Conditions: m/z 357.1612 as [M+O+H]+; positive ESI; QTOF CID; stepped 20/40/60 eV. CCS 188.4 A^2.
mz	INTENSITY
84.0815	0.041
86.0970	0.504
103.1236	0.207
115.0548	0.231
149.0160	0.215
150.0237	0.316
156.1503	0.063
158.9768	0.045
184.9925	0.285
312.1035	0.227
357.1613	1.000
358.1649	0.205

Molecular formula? C17H22F2N2O3. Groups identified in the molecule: amide, alcohol, tertiary amine, benzene ring, piperazine. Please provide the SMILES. C=CCOc1ccccc1C(=O)N1CCN(CC(F)(F)CO)CC1. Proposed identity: 2,2-difluoro-3-{4-[2-(prop-2-en-1-yloxy)benzoyl]piperazin-1-yl}propan-1-ol.
